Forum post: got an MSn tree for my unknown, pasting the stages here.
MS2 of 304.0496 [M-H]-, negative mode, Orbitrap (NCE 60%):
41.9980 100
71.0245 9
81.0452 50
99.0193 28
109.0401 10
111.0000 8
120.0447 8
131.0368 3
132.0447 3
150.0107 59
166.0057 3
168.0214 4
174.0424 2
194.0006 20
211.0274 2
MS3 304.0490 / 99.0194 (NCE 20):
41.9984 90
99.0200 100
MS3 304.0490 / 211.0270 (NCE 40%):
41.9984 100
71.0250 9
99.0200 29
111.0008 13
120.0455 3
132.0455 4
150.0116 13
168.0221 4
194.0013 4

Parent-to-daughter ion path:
C14H11ClN3O3-, minus C11H8ClNO gives C3H3N2O2-
C14H11ClN3O3-, minus C5H3NO gives C9H8ClN2O2-
{"formula": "C14H12ClN3O3", "smiles": "O=C(CNC(=O)c1ccc(Cl)cc1)NN=Cc1ccoc1"}
